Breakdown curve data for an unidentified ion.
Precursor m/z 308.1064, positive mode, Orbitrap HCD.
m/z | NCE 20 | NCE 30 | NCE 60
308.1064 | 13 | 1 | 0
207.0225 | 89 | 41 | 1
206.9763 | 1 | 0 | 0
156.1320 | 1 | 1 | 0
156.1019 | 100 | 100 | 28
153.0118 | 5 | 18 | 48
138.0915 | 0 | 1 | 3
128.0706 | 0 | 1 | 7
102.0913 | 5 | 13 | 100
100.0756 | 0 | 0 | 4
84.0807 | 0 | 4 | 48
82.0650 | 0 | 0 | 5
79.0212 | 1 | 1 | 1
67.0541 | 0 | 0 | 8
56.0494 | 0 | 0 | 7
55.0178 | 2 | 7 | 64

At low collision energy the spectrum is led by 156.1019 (C8H14NO2+); at high energy, 102.0913 (C5H12NO+) takes over.
How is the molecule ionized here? [M+H]+
What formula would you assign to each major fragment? 207.0225 C9H7N2O2S+, 156.1019 C8H14NO2+, 153.0118 C6H5N2OS+, 102.0913 C5H12NO+, 84.0807 C5H10N+, 55.0178 C3H3O+
What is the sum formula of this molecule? C14H17N3O3S
Annotated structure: O=C(CCn1cnc2sccc2c1=O)N1CCC(CO)C1
